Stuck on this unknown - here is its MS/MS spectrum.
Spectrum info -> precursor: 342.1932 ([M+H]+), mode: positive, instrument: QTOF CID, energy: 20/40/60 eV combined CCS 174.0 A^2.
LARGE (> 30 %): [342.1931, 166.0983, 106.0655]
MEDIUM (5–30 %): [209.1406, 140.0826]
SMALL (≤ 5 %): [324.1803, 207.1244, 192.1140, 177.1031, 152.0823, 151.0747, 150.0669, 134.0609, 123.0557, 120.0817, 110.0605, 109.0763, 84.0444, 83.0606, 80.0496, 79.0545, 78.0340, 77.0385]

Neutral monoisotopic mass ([M+H]+): 342.1932 - 1.0073 = 341.1859 Da
Mass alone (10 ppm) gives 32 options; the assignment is C18H23N5O2, error +2.2 ppm, RDBE 10.
Product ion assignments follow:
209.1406 C10H17N4O+, loss of C8H7NO
166.0983 C8H12N3O+, loss of C10H12N2O
140.0826 C6H10N3O+, loss of C12H14N2O
123.0557 C6H7N2O+, loss of C12H17N3O
106.0655 C7H8N+, loss of C11H16N4O2
Structural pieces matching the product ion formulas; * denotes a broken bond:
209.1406 *N1CCN(c2nc(C)cc(OC)n2)CC1
140.0826 *N(*)c1nc(C)cc(OC)n1
123.0557 *c1nc(C)cc(OC)n1
106.0655 *CCc1ccncc1
Best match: COc1cc(C)nc(N2CCN(C(=O)CCc3ccncc3)CC2)n1 [C18H23N5O2]
